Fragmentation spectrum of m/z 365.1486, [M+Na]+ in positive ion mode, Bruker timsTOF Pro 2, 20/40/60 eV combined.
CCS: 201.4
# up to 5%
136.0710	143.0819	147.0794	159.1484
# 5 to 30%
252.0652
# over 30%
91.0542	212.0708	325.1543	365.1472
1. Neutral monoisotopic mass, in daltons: 342.1580
2. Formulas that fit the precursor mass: C19H22N2O4 (+4.2 ppm), C14H23ClN6O2 (+6.7 ppm), C16H32ClFS2 (-7.1 ppm); 56 CHNOPSFCl formulas within 10 ppm
3. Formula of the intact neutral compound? C19H22N2O4
4. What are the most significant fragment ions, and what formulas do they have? 325.1543 C19H21N2O3+; 212.0708 C13H10NO2+; 91.0542 C7H7+
5. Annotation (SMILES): CC(C)N(CCC(=O)O)C(=O)c1ccc(OCc2ccccc2)nc1
